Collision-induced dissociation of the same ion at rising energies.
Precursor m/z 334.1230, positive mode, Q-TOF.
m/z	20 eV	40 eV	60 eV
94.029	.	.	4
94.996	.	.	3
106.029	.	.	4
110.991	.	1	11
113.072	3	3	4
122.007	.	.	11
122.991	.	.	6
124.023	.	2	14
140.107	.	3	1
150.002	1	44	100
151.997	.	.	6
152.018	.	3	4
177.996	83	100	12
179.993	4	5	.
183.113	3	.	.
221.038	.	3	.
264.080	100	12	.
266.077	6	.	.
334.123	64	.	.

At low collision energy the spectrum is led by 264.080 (C12H14N3O2S+); at high energy, 150.002 (C7H4NOS+) takes over.
Which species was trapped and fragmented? [M+H]+. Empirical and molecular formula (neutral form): C16H19N3O3S. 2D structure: CC(C)C(=O)N1CCN(C(=O)c2cnc(-c3ccco3)s2)CC1. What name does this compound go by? 1-{4-[2-(furan-2-yl)-1,3-thiazole-5-carbonyl]piperazin-1-yl}-2-methylpropan-1-one.
